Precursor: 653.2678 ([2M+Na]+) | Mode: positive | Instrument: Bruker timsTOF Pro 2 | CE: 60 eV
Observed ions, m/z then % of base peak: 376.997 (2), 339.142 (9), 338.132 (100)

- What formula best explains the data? C17H21N3OS
